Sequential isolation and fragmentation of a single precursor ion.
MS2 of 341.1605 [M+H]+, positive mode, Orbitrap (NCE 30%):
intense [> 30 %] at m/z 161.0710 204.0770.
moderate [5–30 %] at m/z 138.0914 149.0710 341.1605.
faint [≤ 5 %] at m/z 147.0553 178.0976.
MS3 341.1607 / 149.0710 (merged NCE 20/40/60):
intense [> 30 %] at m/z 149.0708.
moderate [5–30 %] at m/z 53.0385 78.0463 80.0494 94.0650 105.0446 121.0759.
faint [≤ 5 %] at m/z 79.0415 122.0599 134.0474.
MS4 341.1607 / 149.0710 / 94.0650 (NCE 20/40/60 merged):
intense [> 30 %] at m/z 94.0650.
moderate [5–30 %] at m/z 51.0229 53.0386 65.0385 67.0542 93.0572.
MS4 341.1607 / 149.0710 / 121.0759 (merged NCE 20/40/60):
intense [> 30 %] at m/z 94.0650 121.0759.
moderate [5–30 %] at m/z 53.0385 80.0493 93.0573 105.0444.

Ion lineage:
C18H21N4O3+, minus C10H12N2O2 gives C8H9N2O+, minus C2HNO gives C6H8N+
C18H21N4O3+, minus C10H12N2O2 gives C8H9N2O+, minus CO gives C7H9N2+
Formula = C18H20N4O3
Smiles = CCOc1ccccc1NC(=O)NCc1ccc(-c2ccnn2C)o1
